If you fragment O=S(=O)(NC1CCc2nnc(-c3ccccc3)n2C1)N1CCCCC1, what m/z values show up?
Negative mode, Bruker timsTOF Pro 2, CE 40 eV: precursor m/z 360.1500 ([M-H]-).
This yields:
360.151 | 39
276.066 | 3
258.058 | 33
240.047 | 3
213.116 | 7
211.100 | 5
197.082 | 5
195.068 | 7
184.088 | 5
170.073 | 19
163.055 | 100
158.073 | 14
157.065 | 9
148.043 | 8
94.992 | 3
91.981 | 2
78.974 | 13
77.966 | 4
63.963 | 16
CCS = 186.5
